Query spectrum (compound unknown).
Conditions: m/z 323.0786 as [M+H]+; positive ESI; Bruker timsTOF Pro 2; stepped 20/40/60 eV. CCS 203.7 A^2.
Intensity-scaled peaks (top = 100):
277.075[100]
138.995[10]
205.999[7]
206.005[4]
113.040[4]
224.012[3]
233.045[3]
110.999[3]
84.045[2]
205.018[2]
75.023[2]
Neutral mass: 322.0720
Precursor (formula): C15H16ClN2O4+
Fragmentation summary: 277.075 C14H14ClN2O2+, 205.999 C10H5ClNO2+
Ion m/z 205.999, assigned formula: C10H5ClNO2+
Which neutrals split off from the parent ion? CH2O2 (formic acid (or H2O + CO)) to 277.075
Chemical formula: C15H15ClN2O4
In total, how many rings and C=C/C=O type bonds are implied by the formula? 9
Key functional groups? carboxylic acid; amide; benzene ring; aryl chloride
Can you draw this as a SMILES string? CC(C)C(NC(=O)c1cc(-c2cccc(Cl)c2)on1)C(=O)O
